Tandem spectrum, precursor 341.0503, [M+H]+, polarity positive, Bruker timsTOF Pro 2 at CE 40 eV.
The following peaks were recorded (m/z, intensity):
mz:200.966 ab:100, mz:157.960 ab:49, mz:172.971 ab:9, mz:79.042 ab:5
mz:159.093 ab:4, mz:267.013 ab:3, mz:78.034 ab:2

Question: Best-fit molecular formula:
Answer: C14H17BrN2O3
Question: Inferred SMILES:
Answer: COC(=O)CC1(NC(=O)c2ccncc2Br)CCCC1
